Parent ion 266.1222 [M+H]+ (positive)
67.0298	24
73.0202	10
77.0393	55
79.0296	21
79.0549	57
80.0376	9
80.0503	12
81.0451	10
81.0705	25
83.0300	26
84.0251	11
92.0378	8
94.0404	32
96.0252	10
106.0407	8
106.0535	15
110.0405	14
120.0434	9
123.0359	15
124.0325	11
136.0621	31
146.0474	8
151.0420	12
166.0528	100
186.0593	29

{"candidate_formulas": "C11H20FNO3S (+0.5 ppm), C12H13F2N5 (+3.9 ppm), C9H17F2N5S (-8.9 ppm); 13 CHNOPSFCl formulas within 10 ppm", "formula": "C12H13F2N5", "precursor_ion": "C12H14F2N5+", "fragments": "186.0593 C6H6F2N5+, 166.0528 C6H5FN5+, 151.0420 C6H4FN4+, 136.0621 C5H6N5+, 81.0705 C6H9+, 80.0503 C5H6N+, 79.0549 C6H7+, 77.0393 C6H5+", "name": "N-(cyclohex-3-en-1-yl)-3-(difluoromethyl)-[1,2,4]triazolo[4,3-b]pyridazin-6-amine", "smiles": "FC(F)c1nnc2ccc(NC3CC=CCC3)nn12", "instrument": "Bruker timsTOF Pro 2", "collision_energy": "60 eV", "ccs": "160.7"}
